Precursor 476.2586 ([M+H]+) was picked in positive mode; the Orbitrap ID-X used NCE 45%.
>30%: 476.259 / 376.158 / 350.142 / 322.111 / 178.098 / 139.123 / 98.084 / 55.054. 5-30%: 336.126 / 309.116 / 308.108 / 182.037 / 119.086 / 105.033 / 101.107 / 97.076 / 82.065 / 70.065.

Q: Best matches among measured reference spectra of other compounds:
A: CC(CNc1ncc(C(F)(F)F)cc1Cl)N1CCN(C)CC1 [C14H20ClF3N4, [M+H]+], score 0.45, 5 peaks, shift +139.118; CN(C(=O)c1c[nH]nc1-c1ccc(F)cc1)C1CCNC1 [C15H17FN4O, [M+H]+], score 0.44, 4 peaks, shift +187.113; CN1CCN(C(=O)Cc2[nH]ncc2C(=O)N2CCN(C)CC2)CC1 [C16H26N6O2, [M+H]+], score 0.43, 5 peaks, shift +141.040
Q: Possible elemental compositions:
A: C15H38FN9O3S2 (-2.1 ppm), C20H35ClF5N5 (+2.5 ppm), C26H30FN7O (+3.7 ppm), C19H40Cl2FN5O3 (+4.4 ppm); 72 CHNOPSFCl formulas within 5 ppm
Q: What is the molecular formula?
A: C26H30FN7O
Q: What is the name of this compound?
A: ALK2-IN-4
Q: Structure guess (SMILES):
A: COc1cc2c(-c3cnn4cc(N5CCC(N6CCN(C)CC6)CC5)cnc34)ccnc2cc1F
